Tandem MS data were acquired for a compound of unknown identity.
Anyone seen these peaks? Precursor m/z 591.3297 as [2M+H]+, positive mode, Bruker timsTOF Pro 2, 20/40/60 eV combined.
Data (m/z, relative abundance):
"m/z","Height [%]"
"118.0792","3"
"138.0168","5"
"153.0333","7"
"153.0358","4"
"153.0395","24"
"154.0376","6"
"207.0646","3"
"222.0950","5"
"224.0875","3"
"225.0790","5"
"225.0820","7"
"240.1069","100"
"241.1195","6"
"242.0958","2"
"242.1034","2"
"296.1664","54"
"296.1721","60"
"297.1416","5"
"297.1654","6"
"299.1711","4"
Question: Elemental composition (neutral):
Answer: C16H25NO2S
Question: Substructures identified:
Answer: secondary amine, benzene ring
Question: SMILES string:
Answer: CS(=O)c1ccc(CNC2CC(C)(C)OC2(C)C)cc1
